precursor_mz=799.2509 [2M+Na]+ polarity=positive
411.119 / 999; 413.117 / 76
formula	C19H21ClN4O3
instrument	Bruker timsTOF Pro 2
collision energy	20/40/60 eV combined
ccs	280.1
